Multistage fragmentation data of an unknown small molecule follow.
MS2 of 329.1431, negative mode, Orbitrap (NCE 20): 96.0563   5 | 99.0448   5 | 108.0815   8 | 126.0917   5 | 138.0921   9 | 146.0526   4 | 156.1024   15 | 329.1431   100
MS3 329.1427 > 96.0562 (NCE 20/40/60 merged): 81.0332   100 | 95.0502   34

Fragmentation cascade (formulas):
C14H19F2N4O3- -(C10H13F2NO3)-> C4H6N3-
adduct: [M-H]-
formula: C14H20F2N4O3
smiles: Cn1ncc(NC(=O)N2CCOC(C3CCCO3)C2)c1C(F)F
